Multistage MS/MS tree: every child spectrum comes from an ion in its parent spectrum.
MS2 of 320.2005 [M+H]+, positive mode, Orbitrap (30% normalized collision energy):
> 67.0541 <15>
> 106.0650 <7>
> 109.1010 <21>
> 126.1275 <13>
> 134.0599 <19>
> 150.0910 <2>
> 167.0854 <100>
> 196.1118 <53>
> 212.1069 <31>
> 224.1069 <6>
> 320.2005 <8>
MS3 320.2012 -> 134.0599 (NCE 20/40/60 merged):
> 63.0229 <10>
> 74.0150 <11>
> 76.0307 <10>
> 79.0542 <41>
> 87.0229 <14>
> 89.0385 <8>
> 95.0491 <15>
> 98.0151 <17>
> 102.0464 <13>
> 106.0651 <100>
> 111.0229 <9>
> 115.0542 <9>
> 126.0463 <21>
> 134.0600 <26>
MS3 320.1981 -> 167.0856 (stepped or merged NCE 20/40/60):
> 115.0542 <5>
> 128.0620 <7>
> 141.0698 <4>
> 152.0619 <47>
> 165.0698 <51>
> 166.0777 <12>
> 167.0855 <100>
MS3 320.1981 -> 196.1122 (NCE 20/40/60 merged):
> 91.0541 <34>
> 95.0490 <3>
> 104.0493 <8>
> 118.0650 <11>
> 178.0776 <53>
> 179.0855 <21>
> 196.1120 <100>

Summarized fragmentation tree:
C22H26NO+ -(C14H18)-> C8H8NO+
C22H26NO+ -(C9H15NO)-> C13H11+
C22H26NO+ -(C8H12O)-> C14H14N+
{"formula": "C22H25NO", "smiles": "C1C=C(CCNC(=O)C(c2ccccc2)c2ccccc2)CCC1"}
